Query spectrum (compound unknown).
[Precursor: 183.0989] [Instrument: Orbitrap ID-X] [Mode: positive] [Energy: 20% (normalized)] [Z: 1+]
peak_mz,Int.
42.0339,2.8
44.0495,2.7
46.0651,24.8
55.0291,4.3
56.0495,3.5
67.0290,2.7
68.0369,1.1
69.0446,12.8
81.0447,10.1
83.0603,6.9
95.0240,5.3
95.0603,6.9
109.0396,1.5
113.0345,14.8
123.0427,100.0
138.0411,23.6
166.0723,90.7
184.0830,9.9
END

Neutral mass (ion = [M+H]+): 183.0989 - 1.0073 = 182.0916 Da.
Only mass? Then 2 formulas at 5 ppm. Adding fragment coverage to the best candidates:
C6H10N6O +0.1 ppm, 92%
C8H13F3O -1.2 ppm, 0%
For C6H10N6O, m/z 166.0723 corresponds to C6H8N5O+; C8H13F3O offers no such fragment.
Of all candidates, C6H10N6O explains the product ions best (+0.1 ppm, RDBE 5).
Peak-by-peak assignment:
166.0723 C6H8N5O+, loss of ammonia (H3N)
138.0411 C4H4N5O+, loss of dimethylamine or ethylamine (C2H7N)
95.0240 C4H3N2O+, loss of C2H8N4
69.0446 C3H5N2+, loss of C3H6N4O
55.0291 C2H3N2+, loss of C4H8N4O
46.0651 C2H8N+, loss of C4H3N5O
Annotation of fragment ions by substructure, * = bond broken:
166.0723 *C(=O)c1[nH]cnc1N=NN(C)C
138.0411 *N=Nc1nc[nH]c1C(N)=O
95.0240 *C(=O)c1[nH]cnc1*
69.0446 *c1nc[nH]c1*
Final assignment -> dacarbazine, C6H10N6O, CN(C)N=Nc1nc[nH]c1C(N)=O
What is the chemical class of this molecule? Carboxylic acid derivatives
